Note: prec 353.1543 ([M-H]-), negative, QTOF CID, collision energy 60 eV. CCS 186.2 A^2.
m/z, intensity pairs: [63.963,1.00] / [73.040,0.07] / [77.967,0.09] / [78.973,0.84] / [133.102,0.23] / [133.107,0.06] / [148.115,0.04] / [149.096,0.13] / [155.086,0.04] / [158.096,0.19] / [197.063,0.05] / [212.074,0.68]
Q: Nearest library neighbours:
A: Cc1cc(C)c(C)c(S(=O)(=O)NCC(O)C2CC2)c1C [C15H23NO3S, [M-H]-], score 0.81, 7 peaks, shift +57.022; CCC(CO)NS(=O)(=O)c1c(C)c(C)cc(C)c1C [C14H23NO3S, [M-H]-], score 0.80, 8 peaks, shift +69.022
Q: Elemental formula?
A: C17H26N2O4S
Q: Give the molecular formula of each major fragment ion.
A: 212.074 C10H14NO2S-; 78.973 HNO2S-; 63.963 O2S-
Q: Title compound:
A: N-[(oxolan-2-yl)methyl]-2-(2,3,5,6-tetramethylbenzenesulfonamido)acetamide
Q: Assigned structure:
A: Cc1cc(C)c(C)c(S(=O)(=O)NCC(=O)NCC2CCCO2)c1C
